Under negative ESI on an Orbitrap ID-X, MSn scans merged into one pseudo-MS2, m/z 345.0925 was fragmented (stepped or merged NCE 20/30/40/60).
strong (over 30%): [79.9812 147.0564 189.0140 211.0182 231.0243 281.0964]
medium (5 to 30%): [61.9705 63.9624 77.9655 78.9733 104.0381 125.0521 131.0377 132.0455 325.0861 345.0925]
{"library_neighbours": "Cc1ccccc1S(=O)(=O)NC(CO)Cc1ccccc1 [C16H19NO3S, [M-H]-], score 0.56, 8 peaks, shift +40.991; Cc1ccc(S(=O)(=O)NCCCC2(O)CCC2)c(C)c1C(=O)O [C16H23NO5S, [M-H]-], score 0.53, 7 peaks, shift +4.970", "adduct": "[M-H]-", "formula": "C14H19FN2O5S", "smiles": "CC(=O)Nc1cc(S(=O)(=O)NC(C)(C)CCC(=O)O)ccc1F"}
